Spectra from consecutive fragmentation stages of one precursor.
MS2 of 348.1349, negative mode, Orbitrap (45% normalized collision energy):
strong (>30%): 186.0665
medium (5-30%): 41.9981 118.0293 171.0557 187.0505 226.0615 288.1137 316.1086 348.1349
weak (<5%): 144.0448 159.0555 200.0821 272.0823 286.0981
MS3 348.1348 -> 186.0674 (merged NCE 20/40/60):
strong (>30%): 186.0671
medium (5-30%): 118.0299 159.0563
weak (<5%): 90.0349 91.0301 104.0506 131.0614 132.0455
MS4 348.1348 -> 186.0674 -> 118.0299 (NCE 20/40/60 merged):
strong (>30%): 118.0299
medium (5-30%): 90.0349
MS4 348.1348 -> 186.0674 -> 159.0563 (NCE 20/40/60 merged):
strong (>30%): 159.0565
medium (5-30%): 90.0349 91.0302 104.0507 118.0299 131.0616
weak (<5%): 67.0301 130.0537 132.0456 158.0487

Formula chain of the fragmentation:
C20H18N3O3- -(C10H10O2)-> C10H8N3O- -(CHN)-> C9H7N2O-
Q: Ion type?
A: [M-H]-
Q: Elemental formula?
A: C20H19N3O3
Q: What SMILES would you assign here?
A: COc1ccccc1CCC(=O)Nc1cnc(-c2cccc(O)c2)nc1
